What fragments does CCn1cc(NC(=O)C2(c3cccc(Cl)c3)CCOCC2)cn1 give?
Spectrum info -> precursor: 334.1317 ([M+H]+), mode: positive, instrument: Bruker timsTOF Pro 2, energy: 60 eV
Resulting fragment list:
# major
115.055 [C9H7+], 125.016 [C7H6Cl+], 128.063 [C10H8+], 129.071 [C10H9+], 130.079 [C10H10+], 137.016 [C8H6Cl+]
# moderate
102.047 [C8H6+], 142.078 [C11H10+]
CCS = 187.4
